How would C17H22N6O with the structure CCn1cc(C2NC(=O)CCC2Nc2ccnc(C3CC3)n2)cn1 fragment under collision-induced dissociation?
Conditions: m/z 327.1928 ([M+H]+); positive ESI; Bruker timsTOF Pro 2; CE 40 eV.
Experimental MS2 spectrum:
ProductMz    Relative     Annotation
109.0767     192          C6H9N2+
119.0607     137          C7H7N2+
136.0873     1000         C7H10N3+
138.1033     170          C7H12N3+
147.0557     104          C8H7N2O+
147.0922     124          C9H11N2+
150.1037     89           C8H12N3+
164.1186     125          C9H14N3+
175.0872     138          C10H11N2O+
192.1138     377          C10H14N3O+
200.1089     85
229.1455     250
243.1246     83
268.1561     358          C15H18N5+
282.1718     490          C16H20N5+
310.1674     285          C17H20N5O+
Ion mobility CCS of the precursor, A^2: 184.5
